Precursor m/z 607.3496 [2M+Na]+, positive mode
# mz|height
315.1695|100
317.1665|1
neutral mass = 292.1787
formula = C16H24N2O3
instrument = Bruker timsTOF Pro 2
collision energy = stepped 20/40/60 eV
ccs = 245.8
